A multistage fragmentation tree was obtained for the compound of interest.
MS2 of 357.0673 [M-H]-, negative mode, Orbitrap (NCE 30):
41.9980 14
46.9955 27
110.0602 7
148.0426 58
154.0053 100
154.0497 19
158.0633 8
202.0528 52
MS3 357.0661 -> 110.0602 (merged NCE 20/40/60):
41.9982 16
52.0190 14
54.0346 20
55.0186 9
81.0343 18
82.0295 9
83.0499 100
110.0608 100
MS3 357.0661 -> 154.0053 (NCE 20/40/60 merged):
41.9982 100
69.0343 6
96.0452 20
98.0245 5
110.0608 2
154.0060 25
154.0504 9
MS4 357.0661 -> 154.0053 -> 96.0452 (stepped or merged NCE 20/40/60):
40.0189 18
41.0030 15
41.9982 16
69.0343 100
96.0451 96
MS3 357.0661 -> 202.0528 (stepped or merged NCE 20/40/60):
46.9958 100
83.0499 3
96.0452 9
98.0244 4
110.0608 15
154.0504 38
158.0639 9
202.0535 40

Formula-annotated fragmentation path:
C15H18ClN2O4S- -(C9H10ClNO3S)-> C6H8NO-
C15H18ClN2O4S- -(C7H6ClNO)-> C8H12NO3S-
FORMULA: C15H19ClN2O4S
SMILES: N(CCC(=O)NC(CCSC)C(=O)O)C(=O)c1ccc(Cl)cc1
